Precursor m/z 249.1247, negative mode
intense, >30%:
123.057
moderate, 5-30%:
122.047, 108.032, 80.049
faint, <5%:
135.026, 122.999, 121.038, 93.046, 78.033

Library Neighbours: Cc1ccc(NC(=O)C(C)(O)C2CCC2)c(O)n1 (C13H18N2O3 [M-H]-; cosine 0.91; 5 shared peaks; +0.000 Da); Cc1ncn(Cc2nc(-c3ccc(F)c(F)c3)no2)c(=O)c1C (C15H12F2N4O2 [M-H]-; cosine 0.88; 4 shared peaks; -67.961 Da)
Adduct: [M-H]-
Neutral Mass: 250.1317
Formula: C13H18N2O3
Fragments: 123.057 C6H7N2O-; 122.047 C6H6N2O-; 108.032 C5H4N2O-; 80.049 C5H6N-
Smiles: c1(C)ccc(NC(=O)C2CCCOC2C)c(O)n1
Instrument: Bruker timsTOF Pro 2
Collision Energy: 60 eV
Ccs: 162.5
